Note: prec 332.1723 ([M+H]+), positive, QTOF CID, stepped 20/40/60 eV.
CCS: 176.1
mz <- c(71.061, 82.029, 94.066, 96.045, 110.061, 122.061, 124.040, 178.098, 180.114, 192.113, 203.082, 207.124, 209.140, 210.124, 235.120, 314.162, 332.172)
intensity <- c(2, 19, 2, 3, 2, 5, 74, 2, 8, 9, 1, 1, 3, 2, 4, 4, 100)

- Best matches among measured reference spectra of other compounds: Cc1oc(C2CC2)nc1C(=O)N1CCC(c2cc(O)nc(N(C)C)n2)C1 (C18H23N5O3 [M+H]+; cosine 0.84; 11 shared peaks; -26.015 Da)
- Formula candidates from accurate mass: C16H21N5O3 (+1.8 ppm), C14H26N3O4P (-3.2 ppm), C13H25ClF3N3O (+3.6 ppm), C13H22F5N3O (-9.9 ppm), C16H26FNO3S (+9.9 ppm); 36 CHNOPSFCl formulas within 10 ppm
- Chemical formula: C16H21N5O3
- Fragment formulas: 192.113 C10H14N3O+; 124.040 C6H6NO2+; 82.029 C4H4NO+
- SMILES: Cc1nc(C(=O)N2CCC(c3cc(O)nc(N(C)C)n3)C2)c(C)o1
